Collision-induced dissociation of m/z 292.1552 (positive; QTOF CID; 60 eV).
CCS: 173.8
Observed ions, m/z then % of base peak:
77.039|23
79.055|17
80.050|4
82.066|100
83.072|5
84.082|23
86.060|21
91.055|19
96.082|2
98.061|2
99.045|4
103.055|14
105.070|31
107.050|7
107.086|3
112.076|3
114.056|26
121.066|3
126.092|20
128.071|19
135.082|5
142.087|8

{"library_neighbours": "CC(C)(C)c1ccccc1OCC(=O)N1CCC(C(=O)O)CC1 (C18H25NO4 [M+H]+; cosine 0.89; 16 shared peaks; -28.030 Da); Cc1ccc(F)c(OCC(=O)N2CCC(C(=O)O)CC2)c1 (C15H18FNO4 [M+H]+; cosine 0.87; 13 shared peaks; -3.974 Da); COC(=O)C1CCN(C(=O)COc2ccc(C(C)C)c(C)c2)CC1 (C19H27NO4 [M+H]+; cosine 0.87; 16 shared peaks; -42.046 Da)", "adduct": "[M+H]+", "formula": "C16H21NO4", "diagnostic_ions": "84.082 = tetrahydropyridinium (piperidine type); 77.039 = phenyl", "smiles": "Cc1ccc(C)c(OCC(=O)N2CCC(C(=O)O)CC2)c1"}
